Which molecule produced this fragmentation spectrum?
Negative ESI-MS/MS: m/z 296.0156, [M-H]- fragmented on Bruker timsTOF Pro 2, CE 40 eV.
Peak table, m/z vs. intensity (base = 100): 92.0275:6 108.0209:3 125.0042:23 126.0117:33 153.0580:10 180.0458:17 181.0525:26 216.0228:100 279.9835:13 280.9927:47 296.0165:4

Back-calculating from [M-H]-, 296.0156 + 1.0073 yields a neutral mass of 297.0229 Da.
formula_candidates=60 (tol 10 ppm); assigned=C13H12ClNO3S; error=+0.8 ppm; rdbe=8
Product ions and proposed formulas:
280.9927 C12H8ClNO3S-, loss of a methyl radical (CH3)
279.9835 C12H7ClNO3S-, loss of CH4
126.0117 C6H5ClN-, loss of C7H6O3S
Assign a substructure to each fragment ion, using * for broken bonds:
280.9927 *Oc1cccc(S(=O)(=O)Nc2cccc(Cl)c2)c1
279.9835 *Oc1cccc(S(=O)(=O)Nc2cccc(Cl)c2)c1
126.0117 *Nc1cccc(Cl)c1
The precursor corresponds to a C13H12ClNO3S species with structure COc1cccc(S(=O)(=O)Nc2cccc(Cl)c2)c1.
